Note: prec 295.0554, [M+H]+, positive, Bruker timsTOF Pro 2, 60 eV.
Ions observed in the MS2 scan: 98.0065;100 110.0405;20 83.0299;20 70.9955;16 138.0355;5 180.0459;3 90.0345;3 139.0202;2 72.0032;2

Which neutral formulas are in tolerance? C13H11FN2O3S (+2.3 ppm), C10H16Cl2N4S (+2.9 ppm), C9H15F4O2PS (+5.0 ppm), C13H11F5S (-6.9 ppm), C6H14ClF2N4O3P (+7.2 ppm); 65 CHNOPSFCl formulas within 10 ppm. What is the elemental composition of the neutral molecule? C13H11FN2O3S. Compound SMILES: CC(=O)Nc1ccc(F)c(C(=O)OCc2cncs2)c1. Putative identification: (1,3-thiazol-5-yl)methyl 5-acetamido-2-fluorobenzoate.
